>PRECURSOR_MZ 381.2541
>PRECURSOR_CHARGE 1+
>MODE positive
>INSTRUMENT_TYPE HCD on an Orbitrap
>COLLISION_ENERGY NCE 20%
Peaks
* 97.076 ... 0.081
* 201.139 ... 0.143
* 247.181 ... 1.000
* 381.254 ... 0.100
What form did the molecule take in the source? [M+H]+. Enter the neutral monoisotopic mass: 380.2464. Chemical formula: C24H32N2O2. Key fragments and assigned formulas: 247.181 C15H23N2O+; 201.139 C13H17N2+; 97.076 C5H9N2+. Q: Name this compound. Eprazinone. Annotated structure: CCOC(CN1CCN(CC(C)C(=O)c2ccccc2)CC1)c1ccccc1.
